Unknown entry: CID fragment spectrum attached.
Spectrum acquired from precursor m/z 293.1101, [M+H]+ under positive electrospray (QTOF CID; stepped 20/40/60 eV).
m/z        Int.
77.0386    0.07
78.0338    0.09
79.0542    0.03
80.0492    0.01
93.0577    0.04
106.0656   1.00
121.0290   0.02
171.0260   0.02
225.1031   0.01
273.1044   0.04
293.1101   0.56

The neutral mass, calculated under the [M+H]+ assumption, is 293.1101 - 1.0073 = 292.1028 Da.
Within 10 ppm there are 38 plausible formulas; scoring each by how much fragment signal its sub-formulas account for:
C8H14F2N8S -0.7 ppm, 100%
C15H14F2N2O2 +1.7 ppm, 100%
C12H15F3N2O3 -2.2 ppm, 100%
C10H15ClF2N6 +4.6 ppm, 100%
C10H17FN4O3S +7.8 ppm, 100%
The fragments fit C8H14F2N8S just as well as C15H14F2N2O2, but the true formula is C15H14F2N2O2 (+1.7 ppm, RDBE 9).
Going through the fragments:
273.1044 C15H14FN2O2+, loss of hydrogen fluoride (FH)
106.0656 C7H8N+, loss of C8H7F2NO2
93.0577 C6H7N+, loss of C9H8F2NO2
78.0338 C5H4N+, loss of C10H11F2NO2
77.0386 C6H5+, loss of C9H10F2N2O2; phenyl
Fragment-to-structure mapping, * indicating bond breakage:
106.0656 *CCc1cccnc1
93.0577 *Cc1cccnc1
78.0338 *c1cccnc1
77.0386 *c1ccc(*)cc1
Annotated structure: 4-(difluoromethoxy)-N-[2-(pyridin-3-yl)ethyl]benzamide (C15H14F2N2O2), O=C(NCCc1cccnc1)c1ccc(OC(F)F)cc1
